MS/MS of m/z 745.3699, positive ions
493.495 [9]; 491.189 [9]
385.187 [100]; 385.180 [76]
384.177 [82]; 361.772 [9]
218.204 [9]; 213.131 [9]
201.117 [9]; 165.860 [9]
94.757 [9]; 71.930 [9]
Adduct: [2M+Na]+. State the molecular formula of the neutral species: C20H27NO5. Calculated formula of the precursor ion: C40H54N2NaO10+. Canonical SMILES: COc1cc(C2(C(=O)N3CCOC(CC(=O)O)C3)CCCC2)ccc1C. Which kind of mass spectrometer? Bruker timsTOF Pro 2. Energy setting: 60 eV. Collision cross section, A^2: 254.2.
